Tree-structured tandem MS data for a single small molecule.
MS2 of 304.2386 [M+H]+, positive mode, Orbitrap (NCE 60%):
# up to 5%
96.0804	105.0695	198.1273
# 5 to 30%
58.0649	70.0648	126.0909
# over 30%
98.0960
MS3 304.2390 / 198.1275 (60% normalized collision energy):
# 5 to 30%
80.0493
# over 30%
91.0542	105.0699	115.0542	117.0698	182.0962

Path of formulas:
C18H30N3O+, minus C4H14N2O gives C14H16N+
{"formula": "C18H29N3O", "smiles": "Cc1ccc(C(CNC(=O)C2CCCN(C)C2)N(C)C)cc1"}
